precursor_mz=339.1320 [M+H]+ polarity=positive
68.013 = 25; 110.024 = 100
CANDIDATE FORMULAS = C9H19ClF4N6O (+0.7 ppm), C17H17F3N2O2 (+1.5 ppm), C16H22ClF3O2 (-3.9 ppm), C19H18N2O4 (-5.7 ppm), C16H23N2O2PS (+8.7 ppm); 71 CHNOPSFCl formulas within 10 ppm
FORMULA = C17H17F3N2O2
FRAGMENTS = 110.024 C5H4NO2+; 68.013 C3H2NO+
RDBE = 9
NAME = 1-(5-methyl-1,3-oxazole-4-carbonyl)-4-[4-(trifluoromethyl)phenyl]piperidine
SMILES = Cc1ocnc1C(=O)N1CCC(c2ccc(C(F)(F)F)cc2)CC1
INSTRUMENT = Bruker timsTOF Pro 2
COLLISION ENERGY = 60 eV
CCS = 179.8
